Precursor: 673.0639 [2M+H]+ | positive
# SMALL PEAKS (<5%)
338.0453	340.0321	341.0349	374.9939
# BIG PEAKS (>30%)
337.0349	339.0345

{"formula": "C15H14BrFN2O", "instrument": "Bruker timsTOF Pro 2", "collision_energy": "20 eV", "ccs": "222.2"}
